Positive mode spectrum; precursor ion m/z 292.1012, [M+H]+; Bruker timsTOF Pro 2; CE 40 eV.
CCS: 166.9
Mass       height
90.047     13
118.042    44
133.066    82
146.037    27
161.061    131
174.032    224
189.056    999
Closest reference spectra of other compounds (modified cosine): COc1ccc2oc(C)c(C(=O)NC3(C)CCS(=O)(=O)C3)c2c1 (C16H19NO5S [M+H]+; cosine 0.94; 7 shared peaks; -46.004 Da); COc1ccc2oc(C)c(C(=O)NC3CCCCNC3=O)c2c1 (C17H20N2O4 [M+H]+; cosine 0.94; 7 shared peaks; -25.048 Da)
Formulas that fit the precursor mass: C15H17NO3S (+3.5 ppm), C8H17F3N3O3P (-7.0 ppm), C9H20Cl2FN3O2 (+7.8 ppm), C12H21NO3S2 (-8.1 ppm); 33 CHNOPSFCl formulas within 10 ppm
Elemental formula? C15H17NO3S
Which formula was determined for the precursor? C15H18NO3S+
Which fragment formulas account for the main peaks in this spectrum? 189.056 C11H9O3+, 161.061 C10H9O2+, 133.066 C9H9O+, 118.042 C8H6O+
Connectivity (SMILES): COc1ccc2oc(C)c(C(=O)N3CCSCC3)c2c1
Assigned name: 4-(5-methoxy-2-methyl-1-benzofuran-3-carbonyl)thiomorpholine
